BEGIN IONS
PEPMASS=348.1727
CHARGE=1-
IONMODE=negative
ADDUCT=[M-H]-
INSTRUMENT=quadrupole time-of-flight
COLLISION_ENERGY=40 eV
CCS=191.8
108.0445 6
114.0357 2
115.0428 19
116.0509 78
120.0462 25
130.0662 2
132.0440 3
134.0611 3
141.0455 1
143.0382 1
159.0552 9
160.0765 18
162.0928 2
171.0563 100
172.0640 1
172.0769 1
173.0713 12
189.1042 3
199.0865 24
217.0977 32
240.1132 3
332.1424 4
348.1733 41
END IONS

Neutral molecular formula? C21H23N3O2. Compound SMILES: c1ccc(OC)cc1N1CCC(CNC(=O)c2ccc3cc[nH]c3c2)C1. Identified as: N-{[1-(3-methoxyphenyl)pyrrolidin-3-yl]methyl}-1H-indole-6-carboxamide.
